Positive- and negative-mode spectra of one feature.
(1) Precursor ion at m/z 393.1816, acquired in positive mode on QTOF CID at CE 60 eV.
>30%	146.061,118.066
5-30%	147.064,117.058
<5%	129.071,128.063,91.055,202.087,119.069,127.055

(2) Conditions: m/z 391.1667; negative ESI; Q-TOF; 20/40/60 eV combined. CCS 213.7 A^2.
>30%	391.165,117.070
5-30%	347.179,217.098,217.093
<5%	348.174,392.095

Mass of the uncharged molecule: 392.1743 from 393.1816 as [M+H]+; 392.1740 from 391.1667 as [M-H]-.
Q: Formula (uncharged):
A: C23H24N2O4
Q: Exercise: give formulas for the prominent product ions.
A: from the [M+H]+ precursor, 146.061 C9H8NO+; 129.071 C10H9+; 128.063 C10H8+; 118.066 C8H8N+; 117.058 C8H7N+
Q: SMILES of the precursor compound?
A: CCC(=O)N1CCc2cc(C(=O)N3CC(C(=O)O)C(c4ccccc4)C3)ccc21
